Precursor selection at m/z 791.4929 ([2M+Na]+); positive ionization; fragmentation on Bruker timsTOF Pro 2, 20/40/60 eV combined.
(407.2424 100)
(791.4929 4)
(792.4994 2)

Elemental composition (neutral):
C22H32N4O2
Top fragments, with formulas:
407.2424 C22H32N4NaO2+
